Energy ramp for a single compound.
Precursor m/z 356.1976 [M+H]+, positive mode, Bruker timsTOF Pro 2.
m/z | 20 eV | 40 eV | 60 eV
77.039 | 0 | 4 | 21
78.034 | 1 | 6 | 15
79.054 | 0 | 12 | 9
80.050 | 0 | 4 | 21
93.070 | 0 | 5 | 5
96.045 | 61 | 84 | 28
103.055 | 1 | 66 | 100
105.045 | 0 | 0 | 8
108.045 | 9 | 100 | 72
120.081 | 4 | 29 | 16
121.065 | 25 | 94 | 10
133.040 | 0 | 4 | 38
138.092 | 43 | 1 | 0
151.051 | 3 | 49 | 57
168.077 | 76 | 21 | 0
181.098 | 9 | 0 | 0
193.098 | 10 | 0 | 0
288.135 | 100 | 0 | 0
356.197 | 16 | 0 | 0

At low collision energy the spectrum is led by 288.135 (C15H18N3O3+); at high energy, 103.055 (C8H7+) takes over.
- Assigned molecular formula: C20H25N3O3
- Canonical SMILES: O=C(NCc1ccc(OC2CCCC2)nc1)NC(CO)c1ccccc1
